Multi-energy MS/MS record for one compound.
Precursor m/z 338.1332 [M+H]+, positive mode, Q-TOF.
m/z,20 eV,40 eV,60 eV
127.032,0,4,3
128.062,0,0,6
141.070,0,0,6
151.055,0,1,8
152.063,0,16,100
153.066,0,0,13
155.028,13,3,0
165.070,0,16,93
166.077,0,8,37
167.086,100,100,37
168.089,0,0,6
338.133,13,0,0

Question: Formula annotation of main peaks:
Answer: 167.086 C13H11+; 165.070 C13H9+; 155.028 C6H7N2OS+
Question: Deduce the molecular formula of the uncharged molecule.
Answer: C19H19N3OS
Question: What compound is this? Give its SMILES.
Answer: c1ccccc1C(NC(=O)CSc1nccn1C)c1ccccc1
